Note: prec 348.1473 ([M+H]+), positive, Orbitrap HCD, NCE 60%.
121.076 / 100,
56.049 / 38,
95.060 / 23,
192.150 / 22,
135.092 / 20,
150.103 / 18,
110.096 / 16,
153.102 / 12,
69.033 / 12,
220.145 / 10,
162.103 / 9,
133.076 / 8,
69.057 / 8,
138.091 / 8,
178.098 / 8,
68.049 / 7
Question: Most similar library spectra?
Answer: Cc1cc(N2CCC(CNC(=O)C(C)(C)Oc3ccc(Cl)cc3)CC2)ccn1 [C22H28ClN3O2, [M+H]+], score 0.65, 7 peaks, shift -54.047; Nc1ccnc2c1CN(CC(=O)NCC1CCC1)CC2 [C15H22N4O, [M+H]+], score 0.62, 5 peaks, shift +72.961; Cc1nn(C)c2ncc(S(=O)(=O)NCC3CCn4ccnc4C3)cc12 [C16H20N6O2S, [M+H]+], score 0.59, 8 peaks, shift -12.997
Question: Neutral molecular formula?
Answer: C18H22ClN3O2
Question: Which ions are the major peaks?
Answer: 192.150 C11H18N3+; 135.092 C8H11N2+; 121.076 C7H9N2+; 95.060 C5H7N2+; 56.049 C3H6N+
Question: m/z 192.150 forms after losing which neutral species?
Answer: C7H5ClO2
Question: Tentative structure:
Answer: Cc1cnn(CC2CN(C(=O)C(C)(C)Oc3ccc(Cl)cc3)C2)c1
